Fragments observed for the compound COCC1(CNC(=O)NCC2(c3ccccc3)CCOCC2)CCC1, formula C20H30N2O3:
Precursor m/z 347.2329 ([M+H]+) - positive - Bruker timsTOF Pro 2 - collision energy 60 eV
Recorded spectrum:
77.0387 / 10 C6H5+
79.0546 / 25 C6H7+
81.0702 / 35 C6H9+
91.0546 / 100 C7H7+
103.0547 / 3 C8H7+
105.0703 / 5 C8H9+
115.0548 / 15 C9H7+
117.0701 / 8 C9H9+
127.0545 / 10 C10H7+
128.0627 / 33 C10H8+
129.0704 / 78 C10H9+
131.0862 / 19 C10H11+
141.0706 / 9 C11H9+
142.0779 / 16 C11H10+
145.1018 / 3 C11H13+
157.1024 / 3 C12H13+
